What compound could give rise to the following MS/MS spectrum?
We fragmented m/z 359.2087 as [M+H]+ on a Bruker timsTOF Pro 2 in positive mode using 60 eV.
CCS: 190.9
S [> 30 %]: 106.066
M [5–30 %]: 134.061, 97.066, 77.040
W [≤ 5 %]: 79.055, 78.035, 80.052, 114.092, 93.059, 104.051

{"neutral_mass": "358.2005", "precursor_ion": "C19H27N4O3+", "fragments": "134.061 C8H8NO+; 106.066 C7H8N+; 97.066 C6H9O+; 79.055 C6H7+; 77.040 C6H5+", "formula": "C19H26N4O3", "rdbe": "9", "groups": "amide; pyridine", "smiles": "CC(C)c1noc(C(NC(=O)CCc2ccncc2)C2CCOCC2)n1"}
